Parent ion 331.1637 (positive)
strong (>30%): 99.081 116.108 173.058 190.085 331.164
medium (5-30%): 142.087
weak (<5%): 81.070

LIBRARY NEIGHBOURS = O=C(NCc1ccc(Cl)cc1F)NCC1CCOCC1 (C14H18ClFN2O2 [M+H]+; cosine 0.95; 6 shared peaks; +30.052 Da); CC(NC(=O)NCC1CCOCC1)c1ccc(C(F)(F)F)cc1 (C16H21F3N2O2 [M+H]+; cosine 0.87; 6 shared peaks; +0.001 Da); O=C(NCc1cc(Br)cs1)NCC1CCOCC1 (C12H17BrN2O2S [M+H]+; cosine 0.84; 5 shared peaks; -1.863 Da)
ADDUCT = [M+H]+
NEUTRAL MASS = 330.1555
FORMULA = C16H21F3N2O2
RDBE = 6
SMILES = Cc1cc(C(F)(F)F)ccc1CNC(=O)NCC1CCOCC1
INSTRUMENT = Bruker timsTOF Pro 2
COLLISION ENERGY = 20 eV
CCS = 174.6
